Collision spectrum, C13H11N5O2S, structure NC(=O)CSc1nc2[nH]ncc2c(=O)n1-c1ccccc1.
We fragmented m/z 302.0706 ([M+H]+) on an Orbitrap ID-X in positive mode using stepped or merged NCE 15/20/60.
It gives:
STRONG, >30%: [285.0443 [C13H9N4O2S+], 132.0443]
MEDIUM, 5-30%: [140.0453, 122.0348, 154.0069, 138.0119]
WEAK, <5%: [62.0183]
